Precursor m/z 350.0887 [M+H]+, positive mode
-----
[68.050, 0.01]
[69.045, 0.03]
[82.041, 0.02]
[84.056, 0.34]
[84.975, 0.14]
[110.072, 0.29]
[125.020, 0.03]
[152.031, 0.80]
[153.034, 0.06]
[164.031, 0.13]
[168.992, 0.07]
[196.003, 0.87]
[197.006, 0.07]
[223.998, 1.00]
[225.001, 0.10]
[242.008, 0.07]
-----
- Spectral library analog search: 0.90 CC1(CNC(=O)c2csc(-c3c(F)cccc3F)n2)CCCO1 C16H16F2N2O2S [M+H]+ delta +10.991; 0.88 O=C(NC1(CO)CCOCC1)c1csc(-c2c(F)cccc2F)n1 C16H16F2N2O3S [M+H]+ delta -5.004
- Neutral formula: C15H13F2N5OS
- Top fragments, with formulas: 223.998 C10H4F2NOS+; 196.003 C9H4F2NS+; 110.072 C5H8N3+; 84.056 C3H6N3+
- Tentative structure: CC(NC(=O)c1csc(-c2c(F)cccc2F)n1)c1nncn1C
- Name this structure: 2-(2,6-difluorophenyl)-N-[1-(4-methyl-4H-1,2,4-triazol-3-yl)ethyl]-1,3-thiazole-4-carboxamide
- Instrument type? Bruker timsTOF Pro 2
- Which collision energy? 60 eV
- CCS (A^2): 181.9
